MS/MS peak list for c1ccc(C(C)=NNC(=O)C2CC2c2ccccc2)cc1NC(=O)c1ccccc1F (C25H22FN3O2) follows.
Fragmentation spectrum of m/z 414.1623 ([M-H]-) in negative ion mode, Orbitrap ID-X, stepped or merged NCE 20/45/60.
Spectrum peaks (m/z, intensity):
75.0234 <19%> / 95.0296 <56%> / 117.0704 <17%> / 146.0718 <21%> / 300.1138 <28%> / 318.1245 <61%> / 414.1625 <100%>
